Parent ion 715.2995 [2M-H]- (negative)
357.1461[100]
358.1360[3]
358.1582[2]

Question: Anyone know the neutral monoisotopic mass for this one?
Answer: 358.1529
Question: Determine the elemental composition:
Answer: C19H22N2O5
Question: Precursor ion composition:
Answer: C38H43N4O10-
Question: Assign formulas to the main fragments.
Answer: 357.1461 C19H21N2O5-
Question: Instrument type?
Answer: Bruker timsTOF Pro 2
Question: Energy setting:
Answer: 20 eV
Question: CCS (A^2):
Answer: 261.2
